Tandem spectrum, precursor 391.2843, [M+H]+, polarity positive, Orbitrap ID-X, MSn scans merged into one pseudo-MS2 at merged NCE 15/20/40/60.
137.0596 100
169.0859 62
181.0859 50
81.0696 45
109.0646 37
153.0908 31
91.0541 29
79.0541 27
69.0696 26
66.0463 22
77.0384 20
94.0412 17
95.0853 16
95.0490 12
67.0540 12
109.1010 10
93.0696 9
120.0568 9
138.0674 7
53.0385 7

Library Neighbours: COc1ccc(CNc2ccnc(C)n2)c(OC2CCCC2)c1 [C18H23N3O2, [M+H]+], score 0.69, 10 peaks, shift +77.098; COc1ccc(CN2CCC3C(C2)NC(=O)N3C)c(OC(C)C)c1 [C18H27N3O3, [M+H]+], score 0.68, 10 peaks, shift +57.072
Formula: C24H38O4
Precursor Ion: C24H39O4+
Class: Lipids and lipid-like molecules > Prenol lipids
Np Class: Terpenoids / Meroterpenoids
Name: antroquinonol
Smiles: COC1=C(OC)C(O)C(CC=C(C)CCC=C(C)CCC=C(C)C)C(C)C1=O
Main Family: Polyporaceae
